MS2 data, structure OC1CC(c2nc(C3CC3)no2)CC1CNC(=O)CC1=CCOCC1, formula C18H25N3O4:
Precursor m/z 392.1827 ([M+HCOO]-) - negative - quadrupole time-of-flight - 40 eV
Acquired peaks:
97.066 (9%) [C6H9O-] 108.045 (5%) [C6H6NO-] 110.061 (24%) [C6H8NO-] 120.044 (3%) [C7H6NO-] 138.057 (6%) [C7H8NO2-] 165.067 (9%) [C8H9N2O2-] 187.087 (6%) [C11H11N2O-] 205.099 (17%) [C11H13N2O2-] 222.125 (13%) [C11H16N3O2-] 248.106 (6%) [C12H14N3O3-] 316.167 (100%) [C17H22N3O3-] 346.177 (10%) [C18H24N3O4-]
CCS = 202.2
